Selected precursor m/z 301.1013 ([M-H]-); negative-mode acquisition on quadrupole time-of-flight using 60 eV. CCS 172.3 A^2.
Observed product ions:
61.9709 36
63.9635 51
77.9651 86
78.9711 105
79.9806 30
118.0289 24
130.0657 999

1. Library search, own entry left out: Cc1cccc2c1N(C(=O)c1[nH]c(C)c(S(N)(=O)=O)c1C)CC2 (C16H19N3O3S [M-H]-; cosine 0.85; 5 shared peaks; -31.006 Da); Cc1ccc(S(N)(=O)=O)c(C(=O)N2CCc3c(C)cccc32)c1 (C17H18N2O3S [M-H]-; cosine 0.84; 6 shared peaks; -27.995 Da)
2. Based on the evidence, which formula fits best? C16H18N2O2S
3. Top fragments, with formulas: 130.0657 C9H8N-; 79.9806 H2NO2S-; 77.9651 NO2S-; 63.9635 O2S-; 61.9709 NOS-
4. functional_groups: aniline nitrogen, sulfonamide, benzene ring
5. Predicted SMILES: Cc1cccc2c1N(Cc1ccccc1S(N)(=O)=O)CC2
